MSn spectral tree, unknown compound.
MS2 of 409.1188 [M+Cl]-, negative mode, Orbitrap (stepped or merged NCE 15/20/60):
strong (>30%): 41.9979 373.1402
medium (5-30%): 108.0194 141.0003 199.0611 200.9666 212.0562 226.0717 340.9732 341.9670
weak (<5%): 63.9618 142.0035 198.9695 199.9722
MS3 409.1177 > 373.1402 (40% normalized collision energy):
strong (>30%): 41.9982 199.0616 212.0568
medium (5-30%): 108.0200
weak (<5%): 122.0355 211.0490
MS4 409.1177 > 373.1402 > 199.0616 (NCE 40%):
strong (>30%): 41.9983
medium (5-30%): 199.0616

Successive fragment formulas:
C20H18ClN6O2- -(ClH)-> C20H17N6O2-
Give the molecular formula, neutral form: C20H18N6O2. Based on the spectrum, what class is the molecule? Benzene and substituted derivatives / Anilides. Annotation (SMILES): Cc1ccc(C)c(NC(=O)Cn2cnc(-c3noc(-c4ccncc4)n3)c2)c1.
